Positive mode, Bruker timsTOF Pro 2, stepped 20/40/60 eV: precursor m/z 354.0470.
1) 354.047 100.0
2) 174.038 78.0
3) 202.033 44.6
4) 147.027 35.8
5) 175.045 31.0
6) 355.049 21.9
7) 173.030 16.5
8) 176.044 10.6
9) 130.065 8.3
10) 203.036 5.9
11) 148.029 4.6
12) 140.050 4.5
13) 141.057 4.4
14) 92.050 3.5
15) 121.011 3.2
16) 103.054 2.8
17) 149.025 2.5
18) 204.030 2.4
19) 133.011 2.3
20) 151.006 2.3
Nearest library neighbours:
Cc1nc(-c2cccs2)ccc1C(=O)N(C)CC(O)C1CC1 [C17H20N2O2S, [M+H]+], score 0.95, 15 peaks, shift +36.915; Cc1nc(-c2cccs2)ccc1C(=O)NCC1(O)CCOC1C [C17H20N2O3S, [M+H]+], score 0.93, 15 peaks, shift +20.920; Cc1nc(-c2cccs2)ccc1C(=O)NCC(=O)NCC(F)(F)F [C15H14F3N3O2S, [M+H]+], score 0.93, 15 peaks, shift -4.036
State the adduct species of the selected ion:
[M+H]+
Possible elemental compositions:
C8H12F5N5OS2 (-1.8 ppm), C18H12ClN3OS (+2.2 ppm), C15H7F4N3O3 (-7.5 ppm); 124 CHNOPSFCl formulas within 10 ppm
What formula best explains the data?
C18H12ClN3OS
Report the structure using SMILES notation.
Cc1nc(-c2cccs2)ccc1C(=O)Nc1ccc(Cl)c(C#N)c1
